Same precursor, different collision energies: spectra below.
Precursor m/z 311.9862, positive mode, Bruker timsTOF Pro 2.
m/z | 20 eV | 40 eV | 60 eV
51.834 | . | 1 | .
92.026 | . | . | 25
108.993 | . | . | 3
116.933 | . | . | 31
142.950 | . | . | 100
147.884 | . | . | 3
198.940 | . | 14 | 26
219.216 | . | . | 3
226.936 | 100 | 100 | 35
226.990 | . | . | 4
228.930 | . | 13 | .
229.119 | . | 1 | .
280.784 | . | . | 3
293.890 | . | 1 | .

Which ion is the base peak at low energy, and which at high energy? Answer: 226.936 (C8H4BrO3+) and 142.950 (C5H4Br+), respectively.
1. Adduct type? [M+H-H2O]+
2. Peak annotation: 226.936 C8H4BrO3+; 198.940 C7H4BrO2+; 142.950 C5H4Br+; 92.026 C6H4O+
3. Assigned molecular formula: C12H12BrNO5
4. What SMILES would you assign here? CC(C(=O)O)N(C)C(=O)c1cc(Br)c2c(c1)OCO2
